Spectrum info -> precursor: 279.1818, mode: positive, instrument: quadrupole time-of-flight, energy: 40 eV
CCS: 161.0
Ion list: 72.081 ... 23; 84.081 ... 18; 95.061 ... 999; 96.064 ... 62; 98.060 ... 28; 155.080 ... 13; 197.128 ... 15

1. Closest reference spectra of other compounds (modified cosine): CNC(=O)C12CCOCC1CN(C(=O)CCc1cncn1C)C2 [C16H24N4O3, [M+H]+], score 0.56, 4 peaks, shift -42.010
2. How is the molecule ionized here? [M+H]+
3. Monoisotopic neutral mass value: 278.1743
4. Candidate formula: C14H22N4O2
5. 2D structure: O=C(C1CC(=O)N(C)C1)N(Cc1cnn(C)c1)C(C)C
